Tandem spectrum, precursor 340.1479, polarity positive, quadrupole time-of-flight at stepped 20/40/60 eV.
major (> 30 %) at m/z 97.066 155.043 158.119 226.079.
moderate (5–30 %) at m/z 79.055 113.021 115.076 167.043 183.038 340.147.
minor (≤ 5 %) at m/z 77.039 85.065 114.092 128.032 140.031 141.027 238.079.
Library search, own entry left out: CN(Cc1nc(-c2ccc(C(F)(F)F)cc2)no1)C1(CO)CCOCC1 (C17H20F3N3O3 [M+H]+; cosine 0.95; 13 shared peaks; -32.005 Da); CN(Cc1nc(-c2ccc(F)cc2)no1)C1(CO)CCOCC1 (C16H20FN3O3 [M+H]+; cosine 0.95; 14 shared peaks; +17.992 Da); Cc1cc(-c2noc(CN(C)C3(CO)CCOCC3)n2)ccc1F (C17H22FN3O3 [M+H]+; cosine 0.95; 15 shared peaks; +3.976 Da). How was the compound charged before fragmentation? [M+H]+. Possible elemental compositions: C16H19F2N3O3 (+3.5 ppm), C10H20F2N7O2P (+6.5 ppm), C15H21N3O6 (-7.1 ppm); 48 CHNOPSFCl formulas within 10 ppm. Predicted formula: C16H19F2N3O3. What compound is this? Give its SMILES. CN(Cc1nc(-c2ccc(F)c(F)c2)no1)C1(CO)CCOCC1. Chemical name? [4-({[3-(3,4-difluorophenyl)-1,2,4-oxadiazol-5-yl]methyl}(methyl)amino)oxan-4-yl]methanol.
